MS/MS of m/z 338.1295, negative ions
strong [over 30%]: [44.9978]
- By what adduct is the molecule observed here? [M+HCOO]-
- If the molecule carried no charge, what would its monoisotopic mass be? 293.1310
- Identify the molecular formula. C13H19N5OS
- Double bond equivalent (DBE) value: 7
- Which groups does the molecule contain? urea; pyrazole; thiazole
- Elucidated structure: Cc1ncc(CNC(=O)NC(C)c2cnn(C)c2C)s1
- Which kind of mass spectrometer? Orbitrap ID-X, MSn scans merged into one pseudo-MS2
- Energy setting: NCE 15/20/40/60 merged
